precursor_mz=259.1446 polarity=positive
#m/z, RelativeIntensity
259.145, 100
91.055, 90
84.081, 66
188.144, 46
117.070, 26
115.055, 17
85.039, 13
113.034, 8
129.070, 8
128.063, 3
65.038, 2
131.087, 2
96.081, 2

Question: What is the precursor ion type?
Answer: [M+H-NH3]+
Question: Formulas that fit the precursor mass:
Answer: C15H21N3O2 (+1.8 ppm), C12H22FN3O3 (-2.4 ppm), C13H26NO3P (-4.2 ppm); 8 CHNOPSFCl formulas within 10 ppm
Question: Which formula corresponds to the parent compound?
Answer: C15H21N3O2
Question: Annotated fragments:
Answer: 188.144 C13H18N+; 129.070 C10H9+; 117.070 C9H9+; 115.055 C9H7+; 113.034 C4H5N2O2+; 91.055 C7H7+; 85.039 C3H5N2O+; 84.081 C5H10N+
Question: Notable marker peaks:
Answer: 91.055 = benzyl/tropylium
Question: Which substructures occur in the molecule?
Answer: amide; imide; tertiary amine; urea; benzene ring; pyrrolidine
Question: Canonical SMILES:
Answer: C1CC(CCc2ccccc2)N(CC(=O)NC(N)=O)C1
Question: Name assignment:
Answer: {2-[2-(2-phenylethyl)pyrrolidin-1-yl]acetyl}urea
Question: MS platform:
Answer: Bruker timsTOF Pro 2
Question: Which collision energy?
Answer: stepped 20/40/60 eV
Question: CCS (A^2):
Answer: 153.9
